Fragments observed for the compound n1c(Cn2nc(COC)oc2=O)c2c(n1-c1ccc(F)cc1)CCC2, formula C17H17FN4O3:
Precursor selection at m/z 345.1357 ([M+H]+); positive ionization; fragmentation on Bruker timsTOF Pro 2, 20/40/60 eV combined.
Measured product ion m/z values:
{215.0989/100% C13H12FN2+,345.1369/44% C17H18FN4O3+,174.0718/10%,135.0482/9%,148.0562/6%,175.0783/6%,188.0877/6%,95.0295/5% C6H4F+,122.0406/4%,200.0765/4% C12H9FN2+,187.0685/4% C11H8FN2+}
Collision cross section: 183.0
